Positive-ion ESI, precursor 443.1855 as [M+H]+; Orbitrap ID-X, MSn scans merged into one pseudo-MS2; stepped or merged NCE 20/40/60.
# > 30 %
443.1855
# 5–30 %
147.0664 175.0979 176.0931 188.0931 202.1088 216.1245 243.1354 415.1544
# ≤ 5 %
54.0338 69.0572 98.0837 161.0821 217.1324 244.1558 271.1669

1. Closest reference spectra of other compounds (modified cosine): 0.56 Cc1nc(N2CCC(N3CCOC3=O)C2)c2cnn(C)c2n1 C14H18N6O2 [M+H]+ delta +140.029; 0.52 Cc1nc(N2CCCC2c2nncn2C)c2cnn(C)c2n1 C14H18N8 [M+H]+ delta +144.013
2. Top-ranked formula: C21H26N6O3S
3. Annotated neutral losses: C2H4 (ethylene) to 415.1544
4. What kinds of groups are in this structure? methoxy, sulfonamide, benzene ring
5. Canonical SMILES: COc1ccccc1S(=O)(=O)N1CCCN(c2ccc3nnc(C4CCC4)n3n2)CC1
